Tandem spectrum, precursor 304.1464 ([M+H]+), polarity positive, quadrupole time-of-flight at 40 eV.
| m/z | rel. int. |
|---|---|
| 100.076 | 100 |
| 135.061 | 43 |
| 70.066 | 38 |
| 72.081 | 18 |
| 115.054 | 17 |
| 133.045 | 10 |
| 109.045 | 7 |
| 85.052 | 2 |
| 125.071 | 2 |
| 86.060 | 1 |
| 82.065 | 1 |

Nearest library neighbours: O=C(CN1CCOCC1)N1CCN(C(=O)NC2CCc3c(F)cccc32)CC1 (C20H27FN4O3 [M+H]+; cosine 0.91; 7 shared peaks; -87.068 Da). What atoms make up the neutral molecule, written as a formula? C16H18FN3O2. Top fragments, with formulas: 135.061 C9H8F+, 115.054 C9H7+, 100.076 C5H10NO+, 72.081 C4H10N+, 70.066 C4H8N+. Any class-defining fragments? 109.045 = fluorobenzyl; 100.076 = methylene-morpholinium. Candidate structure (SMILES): CN1CCOC(c2noc(C3(c4ccccc4F)CC3)n2)C1. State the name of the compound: 2-{5-[1-(2-fluorophenyl)cyclopropyl]-1,2,4-oxadiazol-3-yl}-4-methylmorpholine.
